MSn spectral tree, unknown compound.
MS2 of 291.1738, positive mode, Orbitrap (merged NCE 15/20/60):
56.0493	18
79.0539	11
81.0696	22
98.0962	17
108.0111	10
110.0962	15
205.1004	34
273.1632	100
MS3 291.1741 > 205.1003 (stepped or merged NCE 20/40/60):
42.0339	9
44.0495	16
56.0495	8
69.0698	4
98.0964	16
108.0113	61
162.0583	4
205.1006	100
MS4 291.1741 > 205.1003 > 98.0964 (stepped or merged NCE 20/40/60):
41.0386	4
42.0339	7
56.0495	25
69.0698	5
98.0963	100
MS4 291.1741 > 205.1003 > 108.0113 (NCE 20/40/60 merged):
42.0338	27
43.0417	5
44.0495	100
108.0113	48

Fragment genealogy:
C13H27N2O3S+ -(C5H10O)-> C8H17N2O2S+ -(C2H5NO2S)-> C6H12N+
C13H27N2O3S+ -(C5H10O)-> C8H17N2O2S+ -(C6H11N)-> C2H6NO2S+
adduct: [M+H]+
formula: C13H26N2O3S
smiles: O=S(=O)(N(C)CC1(O)CCCC1)N1CCC(C)CC1
